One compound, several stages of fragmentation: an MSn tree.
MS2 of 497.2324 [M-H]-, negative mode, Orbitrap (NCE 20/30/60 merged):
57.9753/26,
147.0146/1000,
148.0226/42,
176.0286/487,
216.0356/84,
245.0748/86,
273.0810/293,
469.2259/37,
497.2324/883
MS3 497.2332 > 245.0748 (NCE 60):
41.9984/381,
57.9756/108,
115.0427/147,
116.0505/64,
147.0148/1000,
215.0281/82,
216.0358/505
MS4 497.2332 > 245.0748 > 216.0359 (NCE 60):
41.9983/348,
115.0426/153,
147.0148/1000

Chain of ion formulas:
C25H33N6O3S- -(C12H20N4O2)-> C13H13N2OS- -(C2H5)-> C11H8N2OS-
1. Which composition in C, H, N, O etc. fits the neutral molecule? C25H34N6O3S
2. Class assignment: Carboxylic acids and derivatives / Amino acids, peptides, and analogues
3. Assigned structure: CNC(C)C(=O)NC(C(=O)N1CCCC1C(=O)Nc1snnc1-c1ccccc1)C1CCCCC1
